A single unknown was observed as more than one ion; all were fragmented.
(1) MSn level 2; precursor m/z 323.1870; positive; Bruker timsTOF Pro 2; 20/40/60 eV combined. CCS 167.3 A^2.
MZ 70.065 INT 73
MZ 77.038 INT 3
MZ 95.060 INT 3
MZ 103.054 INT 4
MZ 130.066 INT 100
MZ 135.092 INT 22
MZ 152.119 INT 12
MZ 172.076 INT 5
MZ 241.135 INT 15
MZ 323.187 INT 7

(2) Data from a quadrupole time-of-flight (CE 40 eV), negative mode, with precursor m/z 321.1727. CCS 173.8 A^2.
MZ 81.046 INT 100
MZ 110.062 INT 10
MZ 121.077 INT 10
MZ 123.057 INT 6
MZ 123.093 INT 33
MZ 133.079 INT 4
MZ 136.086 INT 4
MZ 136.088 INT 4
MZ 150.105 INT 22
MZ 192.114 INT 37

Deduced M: 322.1797 from 323.1870 as [M+H]+; 322.1800 from 321.1727 as [M-H]-.
Suggest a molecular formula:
C19H22N4O
Main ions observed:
from the [M+H]+ precursor, 241.135 C15H17N2O+; 152.119 C8H14N3+; 135.092 C8H11N2+; 130.066 C9H8N+; 70.065 C4H8N+
Deduced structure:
C1CC(c2cnn(C)c2)N(C(=O)CCc2c[nH]c3ccccc23)C1
